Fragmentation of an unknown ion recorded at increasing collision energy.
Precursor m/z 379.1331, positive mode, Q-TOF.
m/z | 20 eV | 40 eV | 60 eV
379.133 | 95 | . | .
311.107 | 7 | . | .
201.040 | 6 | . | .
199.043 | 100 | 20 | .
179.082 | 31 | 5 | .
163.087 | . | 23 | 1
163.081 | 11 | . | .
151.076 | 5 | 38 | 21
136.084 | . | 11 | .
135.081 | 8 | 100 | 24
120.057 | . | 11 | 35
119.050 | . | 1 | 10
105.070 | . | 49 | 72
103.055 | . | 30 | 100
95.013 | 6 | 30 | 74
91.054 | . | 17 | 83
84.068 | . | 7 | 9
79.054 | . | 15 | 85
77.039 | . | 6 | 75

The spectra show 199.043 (C9H11O3S+) as the strongest signal at low energy, with 103.055 (C8H7+) taking its place at high energy.
- What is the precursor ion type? [M+H]+
- Assign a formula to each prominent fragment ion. 199.043 C9H11O3S+, 179.082 C9H11N2O2+, 163.087 C9H11N2O+, 151.076 C9H11O2+, 135.081 C9H11O+, 120.057 C8H8O+, 119.050 C8H7O+, 105.070 C8H9+
- So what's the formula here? C18H22N2O5S
- SMILES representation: CCc1cc(S(=O)(=O)N2CCN(C(=O)c3ccco3)CC2)ccc1OC
